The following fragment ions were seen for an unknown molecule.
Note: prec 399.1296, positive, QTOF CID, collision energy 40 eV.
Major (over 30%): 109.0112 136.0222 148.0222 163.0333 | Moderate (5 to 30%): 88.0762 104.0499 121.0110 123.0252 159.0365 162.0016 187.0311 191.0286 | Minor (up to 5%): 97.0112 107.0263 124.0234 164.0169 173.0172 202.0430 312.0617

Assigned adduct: [M+H]+. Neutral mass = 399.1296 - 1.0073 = 398.1223 Da.
Elemental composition C20H19FN4O2S (+2.6 ppm, RDBE 13), picked from 178 formulas within 10 ppm.
Main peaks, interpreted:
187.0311 C10H4FN2O+, loss of C10H16N2OS
159.0365 C9H4FN2+, loss of C11H16N2O2S
123.0252 C7H7S+, loss of C13H13FN4O2
121.0110 C7H5S+, loss of C13H15FN4O2
109.0112 C6H5S+, loss of C14H15FN4O2
88.0762 C4H10NO+, loss of C16H10FN3OS
Structural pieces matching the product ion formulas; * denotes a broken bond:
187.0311 *c1oc(-c2ccc(F)cc2)nc1C#N
109.0112 *CC(*)c1cccs1
88.0762 *N1CCOCC1
ID: c1ccsc1C(CNc1oc(-c2ccc(F)cc2)nc1C#N)N1CCOCC1  FORMULA: C20H19FN4O2S
